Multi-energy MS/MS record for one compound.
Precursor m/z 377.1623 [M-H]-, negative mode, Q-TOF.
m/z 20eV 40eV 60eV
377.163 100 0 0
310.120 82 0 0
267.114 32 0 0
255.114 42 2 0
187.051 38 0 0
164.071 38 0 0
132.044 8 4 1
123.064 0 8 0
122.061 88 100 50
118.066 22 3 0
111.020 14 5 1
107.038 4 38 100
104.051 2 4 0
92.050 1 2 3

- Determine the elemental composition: C21H22N4O3
- SMILES: COc1cccc(NC(=O)CN(Cc2nc(C3CC3)no2)c2ccccc2)c1
- Name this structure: 2-{[(3-cyclopropyl-1,2,4-oxadiazol-5-yl)methyl](phenyl)amino}-N-(3-methoxyphenyl)acetamide
